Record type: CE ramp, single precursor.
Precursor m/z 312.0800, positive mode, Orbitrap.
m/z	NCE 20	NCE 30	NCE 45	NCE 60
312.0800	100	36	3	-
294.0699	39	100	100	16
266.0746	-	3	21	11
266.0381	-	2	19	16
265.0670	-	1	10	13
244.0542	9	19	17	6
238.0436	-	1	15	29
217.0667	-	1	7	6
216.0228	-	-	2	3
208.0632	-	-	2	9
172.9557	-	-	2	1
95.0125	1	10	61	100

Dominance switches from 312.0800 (C16H14N3O2S+) to 95.0125 (C5H3O2+) across the collision energy range.
In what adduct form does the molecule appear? [M+H]+
Major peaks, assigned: 294.0699 C16H12N3OS+, 266.0746 C15H12N3S+, 266.0381 C14H8N3OS+, 265.0670 C15H11N3S+, 244.0542 C12H10N3OS+, 238.0436 C13H8N3S+, 95.0125 C5H3O2+
Which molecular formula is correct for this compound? C16H13N3O2S
Translate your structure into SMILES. O=C(Nc1ccccc1-c1cn2c(n1)SCC2)c1ccco1
